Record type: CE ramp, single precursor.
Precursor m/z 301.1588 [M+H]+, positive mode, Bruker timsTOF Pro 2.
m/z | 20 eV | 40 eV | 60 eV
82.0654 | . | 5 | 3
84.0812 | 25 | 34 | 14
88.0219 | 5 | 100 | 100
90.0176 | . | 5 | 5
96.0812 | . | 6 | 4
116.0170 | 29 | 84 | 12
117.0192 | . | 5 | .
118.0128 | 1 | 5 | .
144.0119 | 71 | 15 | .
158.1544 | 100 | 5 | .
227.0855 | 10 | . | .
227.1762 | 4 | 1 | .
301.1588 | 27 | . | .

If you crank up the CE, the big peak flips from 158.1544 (C9H20NO+) to 88.0219 (C3H6NS+).
FORMULA	C14H24N2O3S
SMILES	CC(C)COC1CCN(C(=O)CN2CSCC2=O)CC1
